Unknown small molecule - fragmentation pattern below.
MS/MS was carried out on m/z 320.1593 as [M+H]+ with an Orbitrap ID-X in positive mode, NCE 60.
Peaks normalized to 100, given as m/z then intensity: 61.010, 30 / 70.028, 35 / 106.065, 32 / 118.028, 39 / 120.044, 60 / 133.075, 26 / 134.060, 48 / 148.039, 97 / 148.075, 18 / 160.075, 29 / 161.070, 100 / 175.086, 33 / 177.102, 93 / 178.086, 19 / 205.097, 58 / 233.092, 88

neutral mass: 319.1532
precursor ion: C16H22N3O4+
fragments: 177.102 C10H13N2O+, 161.070 C9H9N2O+, 148.039 C8H6NO2+
formula: C16H21N3O4
rdbe: 8
class: Benzene and substituted derivatives / Benzoic acids and derivatives
groups: amide, aniline nitrogen, benzene ring, morpholine
smiles: Nc1cc(C(=O)N2CCOCC2)cc(C(=O)N2CCOCC2)c1
